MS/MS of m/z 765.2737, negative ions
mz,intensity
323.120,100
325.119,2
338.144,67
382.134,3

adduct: [2M-H]-
formula: C18H25NO6S
fragments: 382.134 C18H24NO6S-; 338.144 C17H24NO4S-
smiles: COc1ccc(CC(=O)O)cc1S(=O)(=O)N1CCC2(CCOCC2)CC1
name: 2-(4-methoxy-3-{3-oxa-9-azaspiro[5.5]undecane-9-sulfonyl}phenyl)acetic acid
instrument: Bruker timsTOF Pro 2
collision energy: 40 eV
ccs: 258.5
